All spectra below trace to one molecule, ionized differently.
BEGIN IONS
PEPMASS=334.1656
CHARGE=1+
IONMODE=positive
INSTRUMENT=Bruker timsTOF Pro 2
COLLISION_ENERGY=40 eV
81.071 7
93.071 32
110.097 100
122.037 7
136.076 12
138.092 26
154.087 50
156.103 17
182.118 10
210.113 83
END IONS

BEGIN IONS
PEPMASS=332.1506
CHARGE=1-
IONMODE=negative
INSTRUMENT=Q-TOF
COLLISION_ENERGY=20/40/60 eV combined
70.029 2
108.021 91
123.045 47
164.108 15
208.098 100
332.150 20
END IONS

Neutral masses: 333.1583 from 334.1656 as [M+H]+, 333.1579 from 332.1506 as [M-H]-.
Q: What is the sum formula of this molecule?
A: C18H23NO5
Q: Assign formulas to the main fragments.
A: from the [M+H]+ precursor, 210.113 C11H16NO3+, 154.087 C8H12NO2+, 138.092 C8H12NO+, 110.097 C7H12N+, 93.071 C7H9+
Q: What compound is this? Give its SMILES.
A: COc1ccccc1OCCC(=O)N1CC2CCCC2(C(=O)O)C1
Q: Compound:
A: (3aS,6aR)-2-[3-(2-methoxyphenoxy)propanoyl]-octahydrocyclopenta[c]pyrrole-3a-carboxylic acid
